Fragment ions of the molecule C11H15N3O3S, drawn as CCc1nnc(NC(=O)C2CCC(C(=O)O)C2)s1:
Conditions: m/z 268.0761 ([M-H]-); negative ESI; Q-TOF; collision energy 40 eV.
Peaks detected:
# Low, up to 5%
139.0400 [C7H7O3-]	224.0838	268.0786 [C11H14N3O3S-]
# High, over 30%
72.9867	128.0297 [C4H6N3S-]	137.0722	181.0623
